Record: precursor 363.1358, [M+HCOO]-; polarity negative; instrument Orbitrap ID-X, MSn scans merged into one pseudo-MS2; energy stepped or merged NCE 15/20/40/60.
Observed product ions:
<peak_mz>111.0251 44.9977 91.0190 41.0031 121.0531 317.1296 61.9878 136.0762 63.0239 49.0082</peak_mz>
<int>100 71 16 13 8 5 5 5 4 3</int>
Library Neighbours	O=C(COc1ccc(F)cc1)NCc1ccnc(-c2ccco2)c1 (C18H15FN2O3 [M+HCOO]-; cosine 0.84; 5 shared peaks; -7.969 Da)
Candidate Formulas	C17H19FN2O3 (-1.2 ppm), C19H23ClO2 (-3.3 ppm), C10H25ClFN4O2P (-3.7 ppm), C17H22ClF3 (+4.4 ppm); 23 CHNOPSFCl formulas within 5 ppm
Formula	C17H19FN2O3
Fragments	317.1296 C17H18FN2O3-, 136.0762 C8H10NO-, 121.0531 C7H7NO-, 111.0251 C6H4FO-, 91.0190 C6H3O-, 63.0239 C5H3-, 41.0031 C2HO-
Neutral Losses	CH2O2 (formic acid from the adduct) to 317.1296
Smiles	COc1ccc(C)cc1NC(=O)NCCOc1ccc(F)cc1
